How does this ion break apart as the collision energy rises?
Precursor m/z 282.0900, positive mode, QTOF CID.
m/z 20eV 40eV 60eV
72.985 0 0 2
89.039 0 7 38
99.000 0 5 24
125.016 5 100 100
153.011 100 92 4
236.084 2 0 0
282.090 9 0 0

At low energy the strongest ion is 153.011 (C8H6ClO+), but at high energy 125.016 (C7H6Cl+) outgrows it.
Which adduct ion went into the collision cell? [M+H]+
Exercise: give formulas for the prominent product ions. 153.011 C8H6ClO+, 125.016 C7H6Cl+, 89.039 C7H5+
Top-ranked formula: C14H16ClNO3
Annotated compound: 2-[(3-chloro-2-methylphenyl)formamido]-3-cyclopropylpropanoic acid
Q: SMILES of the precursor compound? Cc1c(Cl)cccc1C(=O)NC(CC1CC1)C(=O)O
